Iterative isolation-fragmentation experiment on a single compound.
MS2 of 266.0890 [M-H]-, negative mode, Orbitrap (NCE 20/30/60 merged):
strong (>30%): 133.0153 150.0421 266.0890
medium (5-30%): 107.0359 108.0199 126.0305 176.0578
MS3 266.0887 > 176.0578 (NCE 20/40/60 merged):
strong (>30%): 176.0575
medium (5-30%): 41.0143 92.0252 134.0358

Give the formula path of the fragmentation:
C10H12N5O4- -(C3H6O3)-> C7H6N5O-
Suggest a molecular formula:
C10H13N5O4
SMILES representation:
n1(C2CC(O)C(CO)O2)cnc2c(=O)nc(N)[nH]c21
Putative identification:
Deoxyguanosine
